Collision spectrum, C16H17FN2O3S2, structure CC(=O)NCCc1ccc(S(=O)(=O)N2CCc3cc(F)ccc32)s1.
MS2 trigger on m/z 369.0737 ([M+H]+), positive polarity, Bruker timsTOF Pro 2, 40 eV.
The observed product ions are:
m/z | Height | annotation
109.045 | 31 | C7H6F+
136.056 | 382 | C8H7FN+
137.064 | 1000 | 
152.051 | 35 | 
156.978 | 22 | 
Ion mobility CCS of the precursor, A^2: 185.6
